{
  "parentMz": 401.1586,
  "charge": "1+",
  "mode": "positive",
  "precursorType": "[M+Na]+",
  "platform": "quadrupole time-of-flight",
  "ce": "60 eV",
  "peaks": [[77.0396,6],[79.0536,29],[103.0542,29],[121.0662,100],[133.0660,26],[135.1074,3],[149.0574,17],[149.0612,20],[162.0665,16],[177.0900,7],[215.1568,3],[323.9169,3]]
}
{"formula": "C21H22N4O3", "fragments": "149.0612 C9H9O2+, 133.0660 C9H9O+, 121.0662 C8H9O+, 103.0542 C8H7+, 79.0536 C6H7+", "diagnostic_ions": "77.0396 = phenyl", "groups": "amide, benzene ring", "smiles": "CCOc1ccc2c(c1)C(NC(=O)c1cn(-c3ccc(C)cc3)nn1)CCO2", "name": "N-(6-ethoxy-3,4-dihydro-2H-1-benzopyran-4-yl)-1-(4-methylphenyl)-1H-1,2,3-triazole-4-carboxamide"}
